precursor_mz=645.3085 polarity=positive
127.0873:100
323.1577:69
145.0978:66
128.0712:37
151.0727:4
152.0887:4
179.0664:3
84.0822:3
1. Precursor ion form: [2M+H]+
2. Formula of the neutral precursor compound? C14H21F3N2O3
3. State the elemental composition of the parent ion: C28H43F6N4O6+
4. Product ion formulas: 323.1577 C14H22F3N2O3+, 151.0727 C7H10F3+, 145.0978 C6H13N2O2+, 128.0712 C6H10NO2+, 127.0873 C6H11N2O+
5. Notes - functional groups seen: ester; urea; pyrrolidine; trifluoromethyl
6. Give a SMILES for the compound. NC(=O)N1CCCC1COC(=O)C1CCCC(C(F)(F)F)C1
7. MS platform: Bruker timsTOF Pro 2
8. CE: 40 eV
9. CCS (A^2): 248.1
